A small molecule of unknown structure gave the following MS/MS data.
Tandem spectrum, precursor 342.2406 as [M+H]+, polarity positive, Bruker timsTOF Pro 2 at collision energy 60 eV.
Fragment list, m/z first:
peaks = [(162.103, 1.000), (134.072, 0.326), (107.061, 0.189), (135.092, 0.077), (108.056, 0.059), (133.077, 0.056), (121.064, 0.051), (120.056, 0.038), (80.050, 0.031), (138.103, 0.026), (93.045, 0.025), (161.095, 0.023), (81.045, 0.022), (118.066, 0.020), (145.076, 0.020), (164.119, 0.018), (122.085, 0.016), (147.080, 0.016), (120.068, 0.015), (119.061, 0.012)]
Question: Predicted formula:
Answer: C18H27N7
Question: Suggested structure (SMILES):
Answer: n1c(C(C)C)nn2c1CCC(NCc1cnc(N3CCCC3)nc1)C2
